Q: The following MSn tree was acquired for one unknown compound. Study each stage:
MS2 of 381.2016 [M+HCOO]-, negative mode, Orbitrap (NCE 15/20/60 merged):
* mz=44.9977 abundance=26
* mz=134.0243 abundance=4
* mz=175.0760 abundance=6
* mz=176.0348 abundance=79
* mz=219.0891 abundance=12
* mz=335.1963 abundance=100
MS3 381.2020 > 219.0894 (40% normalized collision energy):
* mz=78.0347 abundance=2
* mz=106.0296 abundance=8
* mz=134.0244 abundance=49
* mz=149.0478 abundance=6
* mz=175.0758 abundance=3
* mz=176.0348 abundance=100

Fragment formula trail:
C19H29N2O6- -(C7H16NO3)-> C12H13NO3-
- Write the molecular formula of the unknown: C18H28N2O4
- What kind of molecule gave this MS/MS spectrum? Carbonyl compounds
- Inferred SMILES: CCCC(=O)Nc1ccc(OCC(O)CNC(C)C)c(C(C)=O)c1
- Substance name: acebutolol
